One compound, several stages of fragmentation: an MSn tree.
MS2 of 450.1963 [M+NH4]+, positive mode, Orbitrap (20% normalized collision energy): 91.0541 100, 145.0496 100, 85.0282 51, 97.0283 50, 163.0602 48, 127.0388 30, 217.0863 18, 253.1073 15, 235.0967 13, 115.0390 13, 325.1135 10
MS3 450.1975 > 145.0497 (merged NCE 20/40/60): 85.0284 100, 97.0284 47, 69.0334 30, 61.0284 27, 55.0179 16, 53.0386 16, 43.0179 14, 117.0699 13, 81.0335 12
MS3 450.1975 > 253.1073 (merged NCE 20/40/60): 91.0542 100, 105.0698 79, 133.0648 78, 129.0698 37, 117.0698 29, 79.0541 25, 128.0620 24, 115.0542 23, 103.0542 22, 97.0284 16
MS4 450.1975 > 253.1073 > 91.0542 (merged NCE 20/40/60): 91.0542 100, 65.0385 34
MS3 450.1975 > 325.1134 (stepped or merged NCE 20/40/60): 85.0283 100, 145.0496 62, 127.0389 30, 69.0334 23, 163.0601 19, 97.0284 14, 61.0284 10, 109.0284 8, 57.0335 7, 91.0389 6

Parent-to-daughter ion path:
C19H32NO11+ -(C13H23NO7)-> C6H9O4+
C19H32NO11+ -(C6H15NO6)-> C13H17O5+ -(C6H10O5)-> C7H7+
C19H32NO11+ -(C7H11NO)-> C12H21O10+
{"formula": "C19H28O11", "class": "Organic oxygen compounds > Organooxygen compounds > Carbohydrates and carbohydrate conjugates", "smiles": "O1C(CO)C(O)C(O)C(O)C1OCC1OC(OCc2ccccc2)C(O)C(O)C1O", "name": "Benzyl gentiobioside"}
